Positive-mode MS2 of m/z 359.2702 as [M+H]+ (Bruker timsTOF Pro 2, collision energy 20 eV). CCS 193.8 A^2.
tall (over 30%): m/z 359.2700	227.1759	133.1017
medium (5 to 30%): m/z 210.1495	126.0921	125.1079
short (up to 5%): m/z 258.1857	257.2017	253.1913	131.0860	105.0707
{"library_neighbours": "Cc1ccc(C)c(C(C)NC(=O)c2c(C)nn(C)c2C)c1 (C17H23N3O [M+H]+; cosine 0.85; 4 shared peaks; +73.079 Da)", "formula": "C22H34N2O2", "precursor_ion": "C22H35N2O2+", "fragments": "253.1913 C14H25N2O2+, 227.1759 C12H23N2O2+, 210.1495 C12H20NO2+, 133.1017 C10H13+, 126.0921 C7H12NO+, 125.1079 C7H13N2+", "rdbe": "7", "smiles": "CC(C)(C)C(=O)NC1CCC(C(=O)NC(C)c2c(C)cccc2C)CC1"}
